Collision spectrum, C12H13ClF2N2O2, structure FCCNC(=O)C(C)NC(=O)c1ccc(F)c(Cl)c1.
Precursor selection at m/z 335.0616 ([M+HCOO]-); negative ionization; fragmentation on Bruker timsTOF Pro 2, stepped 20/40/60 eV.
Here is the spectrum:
low abundance: 111.0207 / 164.0518 [C9H7FNO-] / 198.0132 [C9H6ClFNO-] / 224.0144
less abundant: 139.0521 / 226.0083
abundant: 269.0504 [C12H11ClFN2O2-] / 289.0568 [C12H12ClF2N2O2-]
Collision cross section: 170.9
